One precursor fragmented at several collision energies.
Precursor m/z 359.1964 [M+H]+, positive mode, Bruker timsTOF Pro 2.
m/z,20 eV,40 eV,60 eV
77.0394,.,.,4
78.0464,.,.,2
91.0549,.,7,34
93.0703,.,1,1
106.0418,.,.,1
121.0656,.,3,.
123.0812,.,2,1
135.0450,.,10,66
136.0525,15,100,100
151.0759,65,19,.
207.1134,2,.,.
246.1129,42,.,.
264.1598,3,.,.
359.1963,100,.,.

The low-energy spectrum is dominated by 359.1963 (C20H27N2O4+), the high-energy spectrum by 136.0525 (C8H8O2+).
Annotated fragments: 246.1129 C14H16NO3+; 151.0759 C9H11O2+; 136.0525 C8H8O2+; 135.0450 C8H7O2+; 91.0549 C7H7+
Top-ranked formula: C20H26N2O4
Inferred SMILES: COc1cccc(CN2CC(OC)CC2COc2cccnc2)c1OC
